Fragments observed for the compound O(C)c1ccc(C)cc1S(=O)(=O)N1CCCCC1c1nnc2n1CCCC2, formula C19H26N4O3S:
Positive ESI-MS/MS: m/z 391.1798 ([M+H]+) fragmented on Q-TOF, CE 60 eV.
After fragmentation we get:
77.0386; 222 (C6H5+) | 91.0544; 999 (C7H7+) | 93.0699; 230 (C7H9+) | 103.0544; 34 (C8H7+) | 109.0649; 93 (C7H9O+) | 124.0874; 300 (C6H10N3+)
137.0604; 93 | 185.0269; 58 (C8H9O3S+)
CCS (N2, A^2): 188.2
